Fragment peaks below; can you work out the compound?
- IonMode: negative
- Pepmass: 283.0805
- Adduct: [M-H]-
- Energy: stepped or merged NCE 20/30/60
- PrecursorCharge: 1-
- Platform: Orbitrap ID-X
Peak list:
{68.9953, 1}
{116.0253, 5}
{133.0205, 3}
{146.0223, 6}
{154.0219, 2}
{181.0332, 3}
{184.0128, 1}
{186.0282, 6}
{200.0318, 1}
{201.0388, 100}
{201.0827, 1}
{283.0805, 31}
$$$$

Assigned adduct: [M-H]-. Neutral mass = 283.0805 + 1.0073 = 284.0878 Da.
Mass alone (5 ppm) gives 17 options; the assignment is C12H11F3N4O, error -2.5 ppm, RDBE 8.
Assign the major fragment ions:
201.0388 C7H4F3N4-, loss of C5H6O
186.0282 C7H3F3N3-, loss of C5H7NO
181.0332 C7H3F2N4-, loss of C5H7FO
116.0253 C6H2N3-, loss of C6H8F3NO
These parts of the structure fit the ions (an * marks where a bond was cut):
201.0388 *Nc1n[nH]c2nc(C(F)(F)F)ccc12
186.0282 *c1n[nH]c2nc(C(F)(F)F)ccc12
116.0253 *c1ccc2c(*)n[nH]c2n1
What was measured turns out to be CC1CC1C(=O)Nc1n[nH]c2nc(C(F)(F)F)ccc12, i.e. C12H11F3N4O.
FYI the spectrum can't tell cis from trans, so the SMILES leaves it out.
